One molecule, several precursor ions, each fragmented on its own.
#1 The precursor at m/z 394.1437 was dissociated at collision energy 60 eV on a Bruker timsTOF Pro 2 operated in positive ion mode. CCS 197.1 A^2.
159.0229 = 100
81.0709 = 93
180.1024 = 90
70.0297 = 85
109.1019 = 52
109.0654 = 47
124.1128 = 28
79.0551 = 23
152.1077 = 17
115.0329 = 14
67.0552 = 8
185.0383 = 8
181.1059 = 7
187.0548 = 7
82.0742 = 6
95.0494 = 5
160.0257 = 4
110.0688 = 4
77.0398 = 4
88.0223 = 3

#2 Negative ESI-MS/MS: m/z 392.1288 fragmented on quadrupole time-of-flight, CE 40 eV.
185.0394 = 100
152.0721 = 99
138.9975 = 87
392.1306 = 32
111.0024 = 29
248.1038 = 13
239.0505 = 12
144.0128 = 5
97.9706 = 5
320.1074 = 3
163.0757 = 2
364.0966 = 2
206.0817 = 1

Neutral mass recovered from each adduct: 393.1364 from 394.1437 as [M+H]+; 393.1361 from 392.1288 as [M-H]-.
Question: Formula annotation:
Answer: C18H23N3O5S
Question: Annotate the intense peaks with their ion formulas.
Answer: from the [M-H]- precursor, 320.1074 C15H18N3O3S-; 152.0721 C8H10NO2-; 144.0128 C5H6NO2S-; 138.9975 C5H3N2OS-; 111.0024 C4H3N2S-
Question: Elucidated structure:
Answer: CCOC(=O)c1sc(NC(=O)C(C)N2C(=O)C3CCCCC3C2=O)nc1C
